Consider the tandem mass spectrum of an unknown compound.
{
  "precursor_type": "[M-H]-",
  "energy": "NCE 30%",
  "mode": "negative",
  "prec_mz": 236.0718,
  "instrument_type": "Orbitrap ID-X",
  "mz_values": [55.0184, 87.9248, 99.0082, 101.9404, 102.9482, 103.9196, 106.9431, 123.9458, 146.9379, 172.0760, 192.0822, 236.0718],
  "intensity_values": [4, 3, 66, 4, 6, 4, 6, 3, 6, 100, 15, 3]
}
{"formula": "C12H12FNO3", "name": "1-(2-fluoro-4-methylphenyl)-5-oxopyrrolidine-3-carboxylic acid", "smiles": "Cc1ccc(N2CC(C(=O)O)CC2=O)c(F)c1"}
